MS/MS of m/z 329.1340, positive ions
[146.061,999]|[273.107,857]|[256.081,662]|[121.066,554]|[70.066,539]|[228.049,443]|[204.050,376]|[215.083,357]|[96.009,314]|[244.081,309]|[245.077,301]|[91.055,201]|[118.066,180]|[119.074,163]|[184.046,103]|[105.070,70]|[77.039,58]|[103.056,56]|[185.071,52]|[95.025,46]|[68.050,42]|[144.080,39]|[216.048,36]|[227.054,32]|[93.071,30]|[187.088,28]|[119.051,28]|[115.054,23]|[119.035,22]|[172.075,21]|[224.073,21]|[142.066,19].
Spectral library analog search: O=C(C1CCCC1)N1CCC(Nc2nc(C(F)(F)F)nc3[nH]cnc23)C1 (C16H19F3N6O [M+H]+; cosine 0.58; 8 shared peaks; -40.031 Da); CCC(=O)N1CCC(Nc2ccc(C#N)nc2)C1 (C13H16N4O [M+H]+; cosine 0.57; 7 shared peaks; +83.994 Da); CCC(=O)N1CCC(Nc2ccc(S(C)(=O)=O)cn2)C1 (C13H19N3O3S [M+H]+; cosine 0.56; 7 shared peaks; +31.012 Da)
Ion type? [M+H]+
Elemental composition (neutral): C13H15F3N6O
Main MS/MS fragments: 273.107 C10H12F3N6+, 256.081 C10H9F3N5+, 228.049 C8H5F3N5+, 204.050 C6H5F3N5+, 70.066 C4H8N+
What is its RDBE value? 8
Any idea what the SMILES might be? N(c1nc(C(F)(F)F)nc2[nH]cnc12)C1CCN(C(=O)CC)C1
Instrument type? Bruker timsTOF Pro 2
Which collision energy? 40 eV
CCS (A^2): 165.4
